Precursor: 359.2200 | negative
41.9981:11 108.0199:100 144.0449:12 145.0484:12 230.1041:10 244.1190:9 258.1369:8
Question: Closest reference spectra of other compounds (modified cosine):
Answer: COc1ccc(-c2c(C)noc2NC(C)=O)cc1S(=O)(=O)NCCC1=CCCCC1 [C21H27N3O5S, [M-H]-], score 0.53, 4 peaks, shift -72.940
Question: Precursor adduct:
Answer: [M-H]-
Question: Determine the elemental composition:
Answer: C18H28N6O2
Question: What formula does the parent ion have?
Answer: C18H27N6O2-
Question: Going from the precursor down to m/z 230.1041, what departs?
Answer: C7H15NO
Question: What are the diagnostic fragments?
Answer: 41.9981 = cyanate
Question: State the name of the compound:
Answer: 3-tert-butyl-1-methyl-N-{1-[2-(morpholin-4-yl)ethyl]-1H-pyrazol-4-yl}-1H-pyrazole-4-carboxamide
Question: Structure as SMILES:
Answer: Cn1cc(C(=O)Nc2cnn(CCN3CCOCC3)c2)c(C(C)(C)C)n1
Question: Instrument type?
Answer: Orbitrap ID-X
Question: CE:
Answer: NCE 60%
